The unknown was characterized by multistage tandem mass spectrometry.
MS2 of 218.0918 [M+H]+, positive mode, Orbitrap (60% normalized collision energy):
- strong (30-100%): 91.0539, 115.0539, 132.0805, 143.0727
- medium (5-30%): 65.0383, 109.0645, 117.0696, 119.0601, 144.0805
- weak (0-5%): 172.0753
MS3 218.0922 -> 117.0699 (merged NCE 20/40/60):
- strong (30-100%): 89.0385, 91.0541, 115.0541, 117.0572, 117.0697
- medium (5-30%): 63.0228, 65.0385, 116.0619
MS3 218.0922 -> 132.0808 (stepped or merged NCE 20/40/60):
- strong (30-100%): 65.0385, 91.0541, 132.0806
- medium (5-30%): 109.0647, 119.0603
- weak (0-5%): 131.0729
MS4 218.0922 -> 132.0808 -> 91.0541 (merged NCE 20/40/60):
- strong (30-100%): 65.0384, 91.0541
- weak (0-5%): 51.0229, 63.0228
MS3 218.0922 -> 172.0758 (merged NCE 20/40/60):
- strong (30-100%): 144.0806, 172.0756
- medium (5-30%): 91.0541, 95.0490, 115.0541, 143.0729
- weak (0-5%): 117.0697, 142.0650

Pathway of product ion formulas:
C11H12N3O2+ -(H2N2O)-> C11H10NO+
Which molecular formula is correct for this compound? C11H11N3O2
Elucidated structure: Cc1ccc(-n2nnc(C(=O)O)c2C)cc1
